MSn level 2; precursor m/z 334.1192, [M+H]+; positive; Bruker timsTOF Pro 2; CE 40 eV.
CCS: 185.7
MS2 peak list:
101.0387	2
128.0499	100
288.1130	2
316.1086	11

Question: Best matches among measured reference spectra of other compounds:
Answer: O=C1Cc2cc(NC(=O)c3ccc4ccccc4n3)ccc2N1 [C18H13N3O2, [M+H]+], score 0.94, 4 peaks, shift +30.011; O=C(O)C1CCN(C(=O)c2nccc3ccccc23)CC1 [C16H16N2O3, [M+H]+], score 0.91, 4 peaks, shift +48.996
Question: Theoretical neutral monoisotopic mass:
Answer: 333.1113
Question: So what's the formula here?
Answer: C19H15N3O3
Question: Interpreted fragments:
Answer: 316.1086 C19H14N3O2+; 128.0499 C9H6N+
Question: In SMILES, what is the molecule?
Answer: CC1Oc2ccc(NC(=O)c3ccc4ccccc4n3)cc2NC1=O
